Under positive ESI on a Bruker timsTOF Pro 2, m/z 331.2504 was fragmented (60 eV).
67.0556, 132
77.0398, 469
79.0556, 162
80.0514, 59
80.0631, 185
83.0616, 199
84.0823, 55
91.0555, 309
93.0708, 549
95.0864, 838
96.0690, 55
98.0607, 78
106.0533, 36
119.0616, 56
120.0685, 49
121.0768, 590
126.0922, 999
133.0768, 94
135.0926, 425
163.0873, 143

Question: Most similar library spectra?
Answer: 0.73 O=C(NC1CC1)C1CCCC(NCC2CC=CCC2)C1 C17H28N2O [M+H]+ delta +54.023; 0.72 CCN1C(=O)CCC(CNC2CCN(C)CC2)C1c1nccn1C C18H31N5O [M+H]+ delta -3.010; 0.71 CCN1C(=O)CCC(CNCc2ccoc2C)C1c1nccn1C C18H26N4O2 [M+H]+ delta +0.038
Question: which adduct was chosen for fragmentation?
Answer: [M+H]+
Question: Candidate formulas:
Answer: C16H31FN4O2 (+0.1 ppm), C17H35N2O2P (-1.5 ppm), C19H30N4O (+3.5 ppm), C9H28F2N10O (+4.7 ppm); 10 CHNOPSFCl formulas within 10 ppm
Question: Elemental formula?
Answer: C19H30N4O
Question: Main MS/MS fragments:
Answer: 135.0926 C8H11N2+; 126.0922 C7H12NO+; 121.0768 C7H9N2+; 95.0864 C7H11+; 93.0708 C7H9+; 91.0555 C7H7+; 83.0616 C4H7N2+; 77.0398 C6H5+
Question: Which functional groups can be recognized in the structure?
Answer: lactam, secondary amine, imidazole
Question: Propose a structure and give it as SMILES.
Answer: CCN1C(=O)CCC(CNC(C2CC2)C2CC2)C1c1nccn1C
